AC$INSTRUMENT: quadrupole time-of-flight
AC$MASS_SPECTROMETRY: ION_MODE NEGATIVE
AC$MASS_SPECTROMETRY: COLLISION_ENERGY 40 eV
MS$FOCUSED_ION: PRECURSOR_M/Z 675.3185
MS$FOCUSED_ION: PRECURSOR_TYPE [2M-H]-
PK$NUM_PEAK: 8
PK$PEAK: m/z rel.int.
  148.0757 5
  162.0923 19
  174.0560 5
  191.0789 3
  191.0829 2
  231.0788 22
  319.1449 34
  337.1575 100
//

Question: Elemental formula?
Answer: C20H22N2O3
Question: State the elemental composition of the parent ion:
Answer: C40H43N4O6-
Question: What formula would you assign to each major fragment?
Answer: 337.1575 C20H21N2O3-; 319.1449 C20H19N2O2-; 231.0788 C12H11N2O3-
Question: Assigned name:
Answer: 3-(4-hydroxy-2,3-dihydro-1H-inden-1-yl)-1-[(2-hydroxy-2,3-dihydro-1H-inden-2-yl)methyl]urea
Question: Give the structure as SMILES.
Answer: O=C(NCC1(O)Cc2ccccc2C1)NC1CCc2c(O)cccc21
